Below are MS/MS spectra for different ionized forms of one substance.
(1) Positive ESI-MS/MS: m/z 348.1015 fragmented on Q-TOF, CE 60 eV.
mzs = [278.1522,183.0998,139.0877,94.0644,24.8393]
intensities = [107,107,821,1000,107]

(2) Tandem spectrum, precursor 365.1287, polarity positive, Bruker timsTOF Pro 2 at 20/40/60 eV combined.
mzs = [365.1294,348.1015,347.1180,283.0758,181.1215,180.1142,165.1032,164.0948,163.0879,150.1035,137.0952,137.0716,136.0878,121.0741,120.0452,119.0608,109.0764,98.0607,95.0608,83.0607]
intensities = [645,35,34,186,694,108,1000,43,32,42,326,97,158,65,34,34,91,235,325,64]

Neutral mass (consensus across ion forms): 364.1208 from 348.1015 as [M+H-NH3]+; 364.1214 from 365.1287 as [M+H]+
{"formula": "C16H20N4O4S", "fragments": "from the [M+H-NH3]+ precursor, 139.0877 C7H11N2O+, 94.0644 C6H8N+", "smiles": "C1CCC(NS(=O)(=O)c2cccc(C(N)=O)c2)C(c2cnn(C)c2)O1"}
